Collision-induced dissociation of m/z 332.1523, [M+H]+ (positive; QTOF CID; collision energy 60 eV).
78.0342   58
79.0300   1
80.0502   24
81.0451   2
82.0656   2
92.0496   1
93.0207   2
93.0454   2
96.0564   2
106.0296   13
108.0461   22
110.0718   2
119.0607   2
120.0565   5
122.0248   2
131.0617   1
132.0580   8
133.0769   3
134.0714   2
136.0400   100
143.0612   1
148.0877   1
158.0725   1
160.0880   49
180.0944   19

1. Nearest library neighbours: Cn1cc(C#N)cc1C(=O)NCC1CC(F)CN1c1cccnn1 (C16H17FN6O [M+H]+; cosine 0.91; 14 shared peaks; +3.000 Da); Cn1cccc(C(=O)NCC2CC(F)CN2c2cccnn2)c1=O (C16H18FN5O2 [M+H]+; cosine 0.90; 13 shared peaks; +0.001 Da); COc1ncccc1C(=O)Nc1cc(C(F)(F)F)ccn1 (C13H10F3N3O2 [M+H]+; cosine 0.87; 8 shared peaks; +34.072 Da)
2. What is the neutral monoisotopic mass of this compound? 331.1445
3. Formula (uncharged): C16H18FN5O2
4. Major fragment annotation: 180.0944 C9H11FN3+; 136.0400 C7H6NO2+; 78.0342 C5H4N+
5. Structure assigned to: N-{[(2S,4S)-4-fluoro-1-(pyridazin-3-yl)pyrrolidin-2-yl]methyl}-2-methoxypyridine-3-carboxamide
6. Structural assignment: C1C(F)CN(c2cccnn2)C1CNC(=O)c1cccnc1OC
